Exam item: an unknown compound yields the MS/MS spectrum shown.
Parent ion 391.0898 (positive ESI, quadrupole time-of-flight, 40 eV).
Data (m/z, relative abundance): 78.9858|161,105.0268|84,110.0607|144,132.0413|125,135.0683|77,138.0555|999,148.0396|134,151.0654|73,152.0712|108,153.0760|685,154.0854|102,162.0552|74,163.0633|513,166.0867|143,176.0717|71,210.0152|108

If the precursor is [M+H]+, then M = 391.0898 - 1.0073 = 390.0825 Da.
Accurate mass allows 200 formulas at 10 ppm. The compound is C14H16F2N4O5S (+4.0 ppm, 8 rings plus double bonds).
Assign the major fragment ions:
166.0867 C9H12NO2+, loss of C5H5F2N3O3S
162.0552 C9H8NO2+, loss of C5H9F2N3O3S
154.0854 C8H12NO2+, loss of C6H5F2N3O3S
148.0396 C8H6NO2+, loss of C6H11F2N3O3S
138.0555 C7H8NO2+, loss of C7H9F2N3O3S
78.9858 CH3O2S+, loss of C13H14F2N4O3
Output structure COc1ccc(NC(=O)Cn2nc(C(F)F)c(S(C)(=O)=O)n2)cc1OC, formula C14H16F2N4O5S.
